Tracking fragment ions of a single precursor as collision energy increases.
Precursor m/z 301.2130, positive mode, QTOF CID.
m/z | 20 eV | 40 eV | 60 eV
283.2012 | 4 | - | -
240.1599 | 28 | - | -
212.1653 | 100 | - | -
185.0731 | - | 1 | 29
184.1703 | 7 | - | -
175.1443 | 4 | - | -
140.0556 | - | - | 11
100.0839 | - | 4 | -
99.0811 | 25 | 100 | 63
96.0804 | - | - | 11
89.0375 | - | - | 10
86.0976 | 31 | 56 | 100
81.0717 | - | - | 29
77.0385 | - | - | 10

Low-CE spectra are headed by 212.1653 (C12H22NO2+); high-CE spectra are headed by 86.0976 (C5H12N+).
ADDUCT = [M+H]+
FORMULA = C15H28N2O4
SMILES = CC(C)CC(NC(=O)C1OC(C)CC1C)C(=O)NCCO
NAME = (2S)-2-[(3,5-dimethyloxolan-2-yl)formamido]-N-(2-hydroxyethyl)-4-methylpentanamide
